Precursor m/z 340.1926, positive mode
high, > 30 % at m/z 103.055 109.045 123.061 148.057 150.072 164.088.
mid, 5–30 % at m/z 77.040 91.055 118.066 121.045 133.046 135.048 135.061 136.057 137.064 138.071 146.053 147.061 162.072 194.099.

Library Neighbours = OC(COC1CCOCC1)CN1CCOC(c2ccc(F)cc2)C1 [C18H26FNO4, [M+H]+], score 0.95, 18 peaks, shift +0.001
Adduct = [M+H]+
Formula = C18H26FNO4
Fragments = 150.072 C9H9FN+; 148.057 C9H7FN+; 123.061 C8H8F+; 109.045 C7H6F+; 103.055 C8H7+
Diagnostic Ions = 109.045 = fluorobenzyl
Rdbe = 6
Smiles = OC(COC1CCOCC1)CN1CCOC(c2ccccc2F)C1
Instrument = Bruker timsTOF Pro 2
Collision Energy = 60 eV
Ccs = 177.8
